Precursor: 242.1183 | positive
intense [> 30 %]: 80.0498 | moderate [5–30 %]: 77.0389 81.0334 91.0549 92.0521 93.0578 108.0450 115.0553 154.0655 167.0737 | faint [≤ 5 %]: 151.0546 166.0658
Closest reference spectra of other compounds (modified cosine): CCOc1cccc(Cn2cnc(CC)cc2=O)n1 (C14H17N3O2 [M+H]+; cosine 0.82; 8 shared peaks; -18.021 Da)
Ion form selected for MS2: [M+H-H2O]+
Exact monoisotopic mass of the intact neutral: 259.1208
Suggest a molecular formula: C15H17NO3
Parent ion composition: C15H16NO2+
Do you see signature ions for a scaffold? 91.0549 = benzyl/tropylium, 77.0389 = phenyl
Give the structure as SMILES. CCOc1cccc(COc2ccccc2CO)n1
MS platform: Bruker timsTOF Pro 2
Energy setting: 60 eV
CCS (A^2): 149.7
